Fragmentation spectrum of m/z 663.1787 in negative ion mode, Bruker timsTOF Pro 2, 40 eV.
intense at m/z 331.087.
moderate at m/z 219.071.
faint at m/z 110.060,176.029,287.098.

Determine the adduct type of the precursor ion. [2M-H]-
State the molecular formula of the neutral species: C15H16N4O3S
Fragment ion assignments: 219.071 C10H11N4S-
What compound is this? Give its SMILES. O=C(O)C1CC1C(=O)N1CCN(c2ncnc3sccc23)CC1
